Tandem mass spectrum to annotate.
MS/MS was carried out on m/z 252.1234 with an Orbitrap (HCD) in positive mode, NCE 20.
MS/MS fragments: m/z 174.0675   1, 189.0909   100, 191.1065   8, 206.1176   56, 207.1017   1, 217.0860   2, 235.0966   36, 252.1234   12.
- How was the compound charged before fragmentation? [M+H]+
- Which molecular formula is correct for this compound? C13H17NO4
- SMILES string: COc1ccc(OC)c2c1CCC(N)(C(=O)O)C2
